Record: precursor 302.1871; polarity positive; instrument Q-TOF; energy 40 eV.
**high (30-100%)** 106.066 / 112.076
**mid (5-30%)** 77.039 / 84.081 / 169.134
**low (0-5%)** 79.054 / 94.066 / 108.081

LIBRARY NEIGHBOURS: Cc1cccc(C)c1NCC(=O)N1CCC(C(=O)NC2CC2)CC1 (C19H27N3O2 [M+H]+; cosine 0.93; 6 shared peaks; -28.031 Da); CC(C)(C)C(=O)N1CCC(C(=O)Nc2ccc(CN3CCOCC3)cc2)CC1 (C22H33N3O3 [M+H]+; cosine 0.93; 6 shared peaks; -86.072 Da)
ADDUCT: [M+H]+
NEUTRAL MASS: 301.1790
FORMULA: C17H23N3O2
PRECURSOR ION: C17H24N3O2+
FRAGMENTS: 169.134 C9H17N2O+; 112.076 C6H10NO+; 106.066 C7H8N+; 84.081 C5H10N+; 79.054 C6H7+; 77.039 C6H5+
DIAGNOSTIC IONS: 84.081 = tetrahydropyridinium (piperidine type); 77.039 = phenyl
GROUPS: amide; aniline nitrogen; benzene ring; piperidine
SMILES: O=C(NC1CC1)C1CCN(C(=O)CNc2ccccc2)CC1
NAME: N-cyclopropyl-1-[2-(phenylamino)acetyl]piperidine-4-carboxamide
